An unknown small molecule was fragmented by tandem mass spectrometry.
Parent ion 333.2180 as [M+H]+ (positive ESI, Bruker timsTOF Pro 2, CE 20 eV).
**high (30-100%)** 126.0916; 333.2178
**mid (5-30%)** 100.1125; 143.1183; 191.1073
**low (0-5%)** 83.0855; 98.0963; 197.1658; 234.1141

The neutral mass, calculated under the [M+H]+ assumption, is 333.2180 - 1.0073 = 332.2107 Da.
Entry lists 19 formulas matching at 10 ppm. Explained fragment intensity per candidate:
C12H28N8OS +0.1 ppm, 100%
C19H28N2O3 +2.2 ppm, 100%
C14H29ClN6O +4.8 ppm, 99%
Tie-break: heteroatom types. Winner C19H28N2O3 (+2.2 ppm, RDBE 7); runner-up C12H28N8OS needs more element kinds.
Going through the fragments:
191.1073 C12H15O2+, loss of C7H14N2O
143.1183 C7H15N2O+, loss of C12H14O2
126.0916 C7H12NO+, loss of C12H17NO2
100.1125 C6H14N+, loss of C13H15NO3
Fragment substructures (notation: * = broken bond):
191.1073 *CC(C)(C)c1ccc2c(c1)OCCO2
143.1183 *NC(=O)N1CCCCC1C
126.0916 *C(=O)N1CCCCC1C
100.1125 *N1CCCCC1C
Verdict: CC1CCCCN1C(=O)NCC(C)(C)c1ccc2c(c1)OCCO2 (formula C19H28N2O3).
